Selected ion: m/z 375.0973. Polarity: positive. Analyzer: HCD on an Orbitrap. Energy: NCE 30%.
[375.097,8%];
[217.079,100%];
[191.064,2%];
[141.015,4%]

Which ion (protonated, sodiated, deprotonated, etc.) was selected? [M+H]+. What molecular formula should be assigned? C19H16F2N2O2S. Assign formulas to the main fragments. 217.079 C12H13N2S+; 141.015 C7H3F2O+. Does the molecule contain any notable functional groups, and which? ester; benzene ring; thiazole; aryl fluoride. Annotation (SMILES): Cc1ccc(C)c2sc(N3CC(OC(=O)c4c(F)cccc4F)C3)nc12.
